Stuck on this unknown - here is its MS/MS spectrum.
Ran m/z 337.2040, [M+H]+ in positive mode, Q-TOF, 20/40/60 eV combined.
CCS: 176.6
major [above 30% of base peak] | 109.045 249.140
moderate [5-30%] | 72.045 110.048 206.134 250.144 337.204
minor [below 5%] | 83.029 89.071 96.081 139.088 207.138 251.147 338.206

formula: C17H25FN4O2
smiles: NC(=O)CCNC(=O)NCC1CCN(Cc2ccccc2F)CC1
